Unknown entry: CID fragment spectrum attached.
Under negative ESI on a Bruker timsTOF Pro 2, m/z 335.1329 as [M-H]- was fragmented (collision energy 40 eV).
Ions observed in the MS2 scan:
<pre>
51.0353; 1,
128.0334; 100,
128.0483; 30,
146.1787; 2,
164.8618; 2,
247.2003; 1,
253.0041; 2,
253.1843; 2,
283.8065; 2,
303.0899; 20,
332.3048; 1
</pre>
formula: C16H18F2N4O2
groups: amide, tertiary amine, benzene ring, piperidine, aryl fluoride
smiles: Cc1noc(CN2CCCCC2C(=O)Nc2cc(F)cc(F)c2)n1
name: N-(3,5-difluorophenyl)-1-[(3-methyl-1,2,4-oxadiazol-5-yl)methyl]piperidine-2-carboxamide
